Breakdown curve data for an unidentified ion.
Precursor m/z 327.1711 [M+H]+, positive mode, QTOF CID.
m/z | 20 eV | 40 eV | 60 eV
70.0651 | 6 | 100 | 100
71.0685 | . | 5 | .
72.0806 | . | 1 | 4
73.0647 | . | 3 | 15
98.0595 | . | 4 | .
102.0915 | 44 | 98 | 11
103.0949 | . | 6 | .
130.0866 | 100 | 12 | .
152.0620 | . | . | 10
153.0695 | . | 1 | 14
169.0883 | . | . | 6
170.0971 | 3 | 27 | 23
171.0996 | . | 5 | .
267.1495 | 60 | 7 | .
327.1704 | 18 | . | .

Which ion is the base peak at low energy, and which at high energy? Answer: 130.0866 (C6H12NO2+) and 70.0651 (C4H8N+), respectively.
Fragments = 267.1495 C17H19N2O+, 170.0971 C12H12N+, 153.0695 C12H9+, 130.0866 C6H12NO2+, 102.0915 C5H12NO+, 73.0647 C4H9O+, 70.0651 C4H8N+
Formula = C19H22N2O3
Smiles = COC(=O)C(C)(C)NCC(=O)Nc1ccccc1-c1ccccc1
